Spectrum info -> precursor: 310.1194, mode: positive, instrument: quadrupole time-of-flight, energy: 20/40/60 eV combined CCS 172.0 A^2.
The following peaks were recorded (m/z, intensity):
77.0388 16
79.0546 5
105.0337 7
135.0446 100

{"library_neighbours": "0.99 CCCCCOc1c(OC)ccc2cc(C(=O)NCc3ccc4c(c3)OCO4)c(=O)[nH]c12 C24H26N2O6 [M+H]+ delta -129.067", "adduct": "[M+H]+", "formula": "C17H15N3O3", "fragments": "135.0446 C8H7O2+; 105.0337 C7H5O+; 79.0546 C6H7+; 77.0388 C6H5+", "diagnostic_ions": "135.0446 = methylenedioxybenzyl or methoxybenzoyl; 77.0388 = phenyl", "groups": "nitrile, urea, benzene ring", "smiles": "c1(CNC(=O)NCc2cccc(C#N)c2)ccc2c(c1)OCO2"}
